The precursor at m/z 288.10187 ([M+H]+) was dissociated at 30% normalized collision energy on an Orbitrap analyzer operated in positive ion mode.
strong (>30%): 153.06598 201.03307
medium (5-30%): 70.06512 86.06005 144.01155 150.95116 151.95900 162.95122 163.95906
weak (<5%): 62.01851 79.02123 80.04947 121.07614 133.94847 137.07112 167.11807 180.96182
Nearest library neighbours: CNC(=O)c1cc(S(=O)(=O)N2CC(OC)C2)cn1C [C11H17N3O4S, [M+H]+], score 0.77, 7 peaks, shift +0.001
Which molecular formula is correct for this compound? C11H17N3O4S
Which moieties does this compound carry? amide; alcohol; sulfonamide
Best-matching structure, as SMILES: CNC(=O)c1cc(S(=O)(=O)N2CC(CO)C2)cn1C
